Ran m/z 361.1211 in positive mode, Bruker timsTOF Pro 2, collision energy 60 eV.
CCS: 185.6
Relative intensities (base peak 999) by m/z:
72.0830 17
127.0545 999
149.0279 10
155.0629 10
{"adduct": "[M+H-H2O]+", "candidate_formulas": "C18H22N2O5S (-1.5 ppm), C15H29ClF2O2S2 (-5.7 ppm), C15H20F6O4 (-5.8 ppm); 134 CHNOPSFCl formulas within 10 ppm", "formula": "C18H22N2O5S", "precursor_ion": "C18H21N2O4S+", "fragments": "127.0545 C10H7+", "smiles": "CC(C)(CNC(=O)CCNS(=O)(=O)c1ccc2ccccc2c1)C(=O)O"}
